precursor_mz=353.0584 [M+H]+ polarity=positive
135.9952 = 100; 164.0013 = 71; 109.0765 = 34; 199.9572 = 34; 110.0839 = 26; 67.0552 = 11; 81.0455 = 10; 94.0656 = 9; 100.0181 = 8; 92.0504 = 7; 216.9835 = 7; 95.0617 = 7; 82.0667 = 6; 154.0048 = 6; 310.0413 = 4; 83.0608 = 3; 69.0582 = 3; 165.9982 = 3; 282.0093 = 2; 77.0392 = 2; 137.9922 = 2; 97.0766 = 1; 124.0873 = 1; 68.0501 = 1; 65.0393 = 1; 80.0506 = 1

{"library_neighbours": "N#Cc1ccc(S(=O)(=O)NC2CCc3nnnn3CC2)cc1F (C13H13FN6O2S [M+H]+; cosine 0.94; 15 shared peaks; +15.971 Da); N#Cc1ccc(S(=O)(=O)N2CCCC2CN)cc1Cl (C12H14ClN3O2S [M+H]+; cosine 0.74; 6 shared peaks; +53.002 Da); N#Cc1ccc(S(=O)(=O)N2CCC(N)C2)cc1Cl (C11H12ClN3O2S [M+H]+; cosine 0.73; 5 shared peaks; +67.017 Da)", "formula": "C13H13ClN6O2S", "precursor_ion": "C13H14ClN6O2S+", "groups": "nitrile, sulfonamide, benzene ring, aryl chloride", "smiles": "N#Cc1ccc(S(=O)(=O)NC2CCc3nnnn3CC2)cc1Cl", "instrument": "Bruker timsTOF Pro 2", "collision_energy": "40 eV", "ccs": "185.9"}
